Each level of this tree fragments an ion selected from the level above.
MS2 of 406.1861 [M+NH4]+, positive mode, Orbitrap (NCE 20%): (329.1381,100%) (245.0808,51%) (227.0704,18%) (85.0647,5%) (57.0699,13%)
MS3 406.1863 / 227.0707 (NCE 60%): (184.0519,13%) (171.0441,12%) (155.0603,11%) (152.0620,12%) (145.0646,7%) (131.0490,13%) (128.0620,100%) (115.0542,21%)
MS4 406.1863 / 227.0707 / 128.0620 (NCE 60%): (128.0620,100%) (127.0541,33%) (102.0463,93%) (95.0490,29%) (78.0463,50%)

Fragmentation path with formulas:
C21H28NO7+, minus C7H17NO4 gives C14H11O3+
Question: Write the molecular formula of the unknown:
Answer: C21H24O7
Question: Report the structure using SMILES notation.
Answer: CCC(C)C(=O)OC1C(OC(C)=O)c2c(ccc3ccc(=O)oc23)OC1(C)C
Question: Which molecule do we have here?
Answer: Visnadine
